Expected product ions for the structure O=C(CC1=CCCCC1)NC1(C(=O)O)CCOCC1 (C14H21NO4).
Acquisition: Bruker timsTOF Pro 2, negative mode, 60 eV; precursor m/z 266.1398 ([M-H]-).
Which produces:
93.0343 / 0.13 (C6H5O-), 121.0661 / 0.09 (C8H9O-), 144.0676 / 1.00 (C6H10NO3-)
